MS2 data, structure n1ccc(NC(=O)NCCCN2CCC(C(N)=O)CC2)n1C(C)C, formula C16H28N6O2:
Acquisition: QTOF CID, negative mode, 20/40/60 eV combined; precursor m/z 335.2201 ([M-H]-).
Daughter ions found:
82.041|51
124.088|19
127.087|3
210.125|100
335.220|8
Collision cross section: 179.8
